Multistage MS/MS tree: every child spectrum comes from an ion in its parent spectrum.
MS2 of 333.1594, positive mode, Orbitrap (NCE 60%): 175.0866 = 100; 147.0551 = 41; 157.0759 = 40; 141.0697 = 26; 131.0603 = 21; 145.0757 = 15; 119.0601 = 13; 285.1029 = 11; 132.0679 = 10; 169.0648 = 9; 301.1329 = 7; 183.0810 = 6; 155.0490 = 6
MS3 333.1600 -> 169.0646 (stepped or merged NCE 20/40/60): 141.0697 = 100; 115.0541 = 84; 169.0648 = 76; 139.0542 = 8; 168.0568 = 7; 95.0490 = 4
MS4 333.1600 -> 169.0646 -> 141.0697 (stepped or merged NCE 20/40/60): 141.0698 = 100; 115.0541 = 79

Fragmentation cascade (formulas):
C21H21N2O2+ -(C9H12N2O)-> C12H9O+ -(CO)-> C11H9+
Adduct: [M+H]+
Formula: C21H20N2O2
Smiles: COCc1nc2ccccc2n1CCOc1cccc2ccccc12
